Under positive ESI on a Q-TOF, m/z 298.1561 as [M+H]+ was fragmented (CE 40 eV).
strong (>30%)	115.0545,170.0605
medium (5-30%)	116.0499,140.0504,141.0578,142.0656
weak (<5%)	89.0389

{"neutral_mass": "297.1477", "precursor_ion": "C17H20N3O2+", "fragments": "170.0605 C11H8NO+; 142.0656 C10H8N+; 141.0578 C10H7N+; 116.0499 C8H6N+; 115.0545 C9H7+", "formula": "C17H19N3O2", "rdbe": "10", "groups": "amide; nitrile; benzene ring; pyrrolidine", "smiles": "CC1CN(C(=O)c2ccc(C3(C#N)CC3)cc2)CC1C(N)=O"}
